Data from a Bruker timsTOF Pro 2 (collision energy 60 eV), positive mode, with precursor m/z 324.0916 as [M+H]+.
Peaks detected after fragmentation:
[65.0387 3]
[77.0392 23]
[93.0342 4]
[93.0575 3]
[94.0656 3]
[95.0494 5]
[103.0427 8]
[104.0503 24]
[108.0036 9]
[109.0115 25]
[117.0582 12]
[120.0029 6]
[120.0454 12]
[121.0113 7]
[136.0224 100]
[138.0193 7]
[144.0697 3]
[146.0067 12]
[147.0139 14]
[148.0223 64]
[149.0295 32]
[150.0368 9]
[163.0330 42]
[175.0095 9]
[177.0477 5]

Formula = C16H13N5OS
Name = N-[(1,3-benzothiazol-2-yl)methyl]-2-(1H-1,2,3-benzotriazol-1-yl)acetamide
Smiles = c1ccc2nnn(CC(=O)NCc3nc4ccccc4s3)c2c1
